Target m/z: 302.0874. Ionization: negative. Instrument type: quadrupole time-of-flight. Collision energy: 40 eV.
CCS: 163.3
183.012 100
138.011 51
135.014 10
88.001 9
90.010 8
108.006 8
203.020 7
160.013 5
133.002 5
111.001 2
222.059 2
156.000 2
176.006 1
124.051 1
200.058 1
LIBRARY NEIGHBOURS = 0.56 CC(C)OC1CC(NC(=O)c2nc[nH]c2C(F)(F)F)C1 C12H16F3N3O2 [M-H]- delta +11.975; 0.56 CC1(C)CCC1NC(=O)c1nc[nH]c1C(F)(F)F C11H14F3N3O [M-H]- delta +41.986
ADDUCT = [M-H]-
FORMULA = C11H12F3N5O2
PRECURSOR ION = C11H11F3N5O2-
SMILES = CC(=O)NC(C)(C)c1noc(-c2[nH]ncc2C(F)(F)F)n1
